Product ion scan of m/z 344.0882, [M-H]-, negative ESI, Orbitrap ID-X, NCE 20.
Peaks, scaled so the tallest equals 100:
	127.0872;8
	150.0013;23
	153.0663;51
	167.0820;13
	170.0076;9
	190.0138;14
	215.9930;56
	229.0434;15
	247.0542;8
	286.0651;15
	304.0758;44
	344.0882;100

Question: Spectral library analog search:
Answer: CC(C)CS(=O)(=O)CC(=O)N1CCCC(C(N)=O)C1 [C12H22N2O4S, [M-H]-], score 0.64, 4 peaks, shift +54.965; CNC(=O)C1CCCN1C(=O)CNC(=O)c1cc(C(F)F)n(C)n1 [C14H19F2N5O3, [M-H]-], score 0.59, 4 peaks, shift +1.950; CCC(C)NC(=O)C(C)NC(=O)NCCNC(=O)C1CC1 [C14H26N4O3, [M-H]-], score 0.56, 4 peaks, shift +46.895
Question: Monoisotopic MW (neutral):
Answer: 345.0959
Question: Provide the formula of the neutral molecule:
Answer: C14H17F2N3O3S
Question: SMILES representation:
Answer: C(=O)(NC)C1CCCN1C(=O)CNC(=O)c1ccsc1C(F)F
